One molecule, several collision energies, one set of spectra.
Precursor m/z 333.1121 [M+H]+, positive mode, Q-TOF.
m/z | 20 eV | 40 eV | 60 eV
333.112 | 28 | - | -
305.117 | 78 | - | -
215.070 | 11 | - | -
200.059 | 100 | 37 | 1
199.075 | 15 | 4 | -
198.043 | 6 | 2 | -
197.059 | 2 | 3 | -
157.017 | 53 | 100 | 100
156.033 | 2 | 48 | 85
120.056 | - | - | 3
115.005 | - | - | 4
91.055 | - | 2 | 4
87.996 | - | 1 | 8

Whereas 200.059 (C8H11ClN3O+) is the most intense fragment under gentle conditions, 157.017 (C6H6ClN2O+) prevails under harsh ones.
- Molecular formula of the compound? C16H17ClN4O2
- Connectivity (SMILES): Cc1c(Cl)c(C(=O)N2CCNC(=O)C2c2ccccc2)nn1C
